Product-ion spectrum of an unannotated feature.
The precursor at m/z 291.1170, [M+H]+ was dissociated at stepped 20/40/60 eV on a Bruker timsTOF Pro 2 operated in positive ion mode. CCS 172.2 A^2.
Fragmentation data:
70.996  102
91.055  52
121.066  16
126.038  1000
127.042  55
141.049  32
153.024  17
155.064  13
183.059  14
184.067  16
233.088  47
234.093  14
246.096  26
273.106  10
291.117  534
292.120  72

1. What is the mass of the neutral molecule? 290.1089
2. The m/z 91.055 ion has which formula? C7H7+
3. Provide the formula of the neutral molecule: C15H18N2O2S
4. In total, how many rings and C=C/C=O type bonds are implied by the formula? 8
5. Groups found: amide; benzene ring; thiazole
6. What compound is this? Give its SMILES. s1cc(CNC(=O)COc2ccc(C)cc2)nc1CC
